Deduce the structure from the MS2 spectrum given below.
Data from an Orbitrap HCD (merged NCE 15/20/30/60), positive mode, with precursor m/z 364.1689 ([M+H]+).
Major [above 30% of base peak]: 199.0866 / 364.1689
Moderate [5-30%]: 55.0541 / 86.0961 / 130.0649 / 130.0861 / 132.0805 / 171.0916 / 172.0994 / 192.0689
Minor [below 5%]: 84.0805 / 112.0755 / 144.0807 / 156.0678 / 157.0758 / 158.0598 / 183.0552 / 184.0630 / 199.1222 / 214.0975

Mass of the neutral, [M+H]+ basis: 364.1689 - 1.0073 = 363.1616 Da
Elemental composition C18H25N3O3S (-0.1 ppm, RDBE 8), picked from 34 formulas within 5 ppm.
Interpreting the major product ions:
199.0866 C12H11N2O+, loss of C6H15NO2S
192.0689 C7H14NO3S+, loss of C11H12N2
172.0994 C11H12N2+, loss of C7H14NO3S
171.0916 C11H11N2+, loss of C7H15NO3S
86.0961 C5H12N+, loss of C13H14N2O3S
Fragment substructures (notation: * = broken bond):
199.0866 *C(=O)c1cnn(-c2ccccc2C)c1C
192.0689 *C(=O)N(C)CC(C)(C)S(C)(=O)=O
172.0994 *c1cnn(-c2ccccc2C)c1C
171.0916 *c1cnn(-c2ccccc2C)c1C
Correct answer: Cc1ccccc1-n1ncc(C(=O)N(C)CC(C)(C)S(C)(=O)=O)c1C with formula C18H25N3O3S
